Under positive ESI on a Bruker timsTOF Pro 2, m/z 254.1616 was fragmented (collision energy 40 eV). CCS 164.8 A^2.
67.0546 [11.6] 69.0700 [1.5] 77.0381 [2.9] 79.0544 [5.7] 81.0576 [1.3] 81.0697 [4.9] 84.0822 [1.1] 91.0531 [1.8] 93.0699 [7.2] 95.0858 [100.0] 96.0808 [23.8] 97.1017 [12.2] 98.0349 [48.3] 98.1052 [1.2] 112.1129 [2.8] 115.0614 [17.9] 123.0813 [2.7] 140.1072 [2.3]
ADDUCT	[M+H]+
NEUTRAL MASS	253.1539
CANDIDATE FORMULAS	C11H19N5O2 (+1.8 ppm), C8H20FN5O3 (-2.7 ppm), C6H20ClN9 (+5.2 ppm); 6 CHNOPSFCl formulas within 10 ppm
FORMULA	C11H19N5O2
SMILES	CC1(N)CCCCC1C(=O)NCc1n[nH]c(=O)[nH]1
NAME	2-amino-2-methyl-N-[(5-oxo-4,5-dihydro-1H-1,2,4-triazol-3-yl)methyl]cyclohexane-1-carboxamide
